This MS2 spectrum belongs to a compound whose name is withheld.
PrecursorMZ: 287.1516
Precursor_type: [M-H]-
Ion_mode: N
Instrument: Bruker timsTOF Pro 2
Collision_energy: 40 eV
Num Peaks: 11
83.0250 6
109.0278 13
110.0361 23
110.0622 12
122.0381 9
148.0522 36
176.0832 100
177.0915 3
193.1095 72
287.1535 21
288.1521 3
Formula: C15H20N4O2
Smiles: O=C(NC1CCCN(c2ncc[nH]c2=O)C1)C1CC=CC1
Name: N-[1-(3-oxo-3,4-dihydropyrazin-2-yl)piperidin-3-yl]cyclopent-3-ene-1-carboxamide
